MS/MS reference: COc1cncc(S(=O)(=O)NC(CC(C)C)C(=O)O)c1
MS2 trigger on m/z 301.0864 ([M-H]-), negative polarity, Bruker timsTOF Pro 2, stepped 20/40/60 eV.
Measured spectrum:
**tall (above 30% of base peak)** 93.022 108.045 172.006 187.018 301.086
**medium (5-30%)** 108.033
**short (below 5%)** 123.056
Ion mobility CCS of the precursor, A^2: 163.7
